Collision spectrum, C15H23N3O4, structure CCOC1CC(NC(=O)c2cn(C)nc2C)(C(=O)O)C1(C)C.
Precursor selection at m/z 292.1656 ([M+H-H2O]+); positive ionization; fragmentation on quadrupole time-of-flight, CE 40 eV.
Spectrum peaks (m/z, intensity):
strong (>30%): 149.0388 123.0539
medium (5-30%): 205.0735 129.0805
Collision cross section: 167.8
